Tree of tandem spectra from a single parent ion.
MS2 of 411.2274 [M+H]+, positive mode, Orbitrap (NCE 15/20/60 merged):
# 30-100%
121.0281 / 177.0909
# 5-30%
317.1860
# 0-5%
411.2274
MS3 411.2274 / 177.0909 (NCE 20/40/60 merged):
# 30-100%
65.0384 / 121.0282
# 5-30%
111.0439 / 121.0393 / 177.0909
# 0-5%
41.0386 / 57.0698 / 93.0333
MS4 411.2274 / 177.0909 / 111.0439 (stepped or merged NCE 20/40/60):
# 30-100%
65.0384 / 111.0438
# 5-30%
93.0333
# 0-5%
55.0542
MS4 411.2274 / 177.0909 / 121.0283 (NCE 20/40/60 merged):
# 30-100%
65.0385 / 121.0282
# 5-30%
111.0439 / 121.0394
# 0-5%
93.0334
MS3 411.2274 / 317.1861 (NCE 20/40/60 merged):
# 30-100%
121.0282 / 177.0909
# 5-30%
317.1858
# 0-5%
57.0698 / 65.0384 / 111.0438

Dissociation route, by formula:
C24H31N2O4+, minus C13H18N2O2 gives C11H13O2+, minus C5H6 gives C6H7O2+
C24H31N2O4+, minus C13H18N2O2 gives C11H13O2+, minus C4H8 gives C7H5O2+
C24H31N2O4+, minus C6H6O gives C18H25N2O3+
- Formula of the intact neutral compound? C24H30N2O4
- Deduced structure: C(CCC)Oc1ccc(C(=O)NCC2CCN(C(=O)Oc3ccccc3)CC2)cc1
